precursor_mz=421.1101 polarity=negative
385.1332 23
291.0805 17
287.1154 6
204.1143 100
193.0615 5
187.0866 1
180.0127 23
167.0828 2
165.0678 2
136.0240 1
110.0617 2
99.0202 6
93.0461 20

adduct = [M+Cl]-
candidate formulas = C20H15FN8 (+0.8 ppm), C19H22N4O3S (-1.5 ppm), C12H28ClN6O2PS (-3.5 ppm), C13H28Cl2N6OS (-4.0 ppm), C17H24F5O2P (-7.0 ppm); 123 CHNOPSFCl formulas within 10 ppm
formula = C19H22N4O3S
smiles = Cc1ccc(C(=O)NCC(=O)N2CCC(C(=O)Nc3ccncc3)CC2)s1
name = 1-{2-[(5-methylthiophen-2-yl)formamido]acetyl}-N-(pyridin-4-yl)piperidine-4-carboxamide
instrument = Bruker timsTOF Pro 2
collision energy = 40 eV
ccs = 283.3
